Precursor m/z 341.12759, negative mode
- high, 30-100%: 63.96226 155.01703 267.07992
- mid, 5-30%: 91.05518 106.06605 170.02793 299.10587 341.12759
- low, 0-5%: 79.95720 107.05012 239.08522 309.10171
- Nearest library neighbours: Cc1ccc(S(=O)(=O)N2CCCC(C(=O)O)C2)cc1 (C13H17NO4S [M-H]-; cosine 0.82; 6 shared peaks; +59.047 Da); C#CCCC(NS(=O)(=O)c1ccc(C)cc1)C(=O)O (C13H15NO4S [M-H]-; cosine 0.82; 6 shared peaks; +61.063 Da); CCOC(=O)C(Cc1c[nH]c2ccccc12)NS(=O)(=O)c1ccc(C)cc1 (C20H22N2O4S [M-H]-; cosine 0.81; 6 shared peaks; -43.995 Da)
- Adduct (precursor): [M-H]-
- Formulas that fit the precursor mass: C17H19ClN6 (-3.2 ppm), C10H24ClN6O3P (+3.7 ppm), C14H22N4O4S (-3.8 ppm), C17H24ClFN2S (+4.6 ppm); 31 CHNOPSFCl formulas within 5 ppm
- Assigned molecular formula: C14H22N4O4S
- What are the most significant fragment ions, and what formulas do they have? 155.01703 C7H7O2S-, 91.05518 C7H7-, 63.96226 O2S-
- So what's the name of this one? Tame
- In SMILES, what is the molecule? COC(=O)C(CCCN=C(N)N)NS(=O)(=O)c1ccc(C)cc1
- MS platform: Orbitrap ID-X, MSn scans merged into one pseudo-MS2
- Collision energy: stepped or merged NCE 15/20/40/60
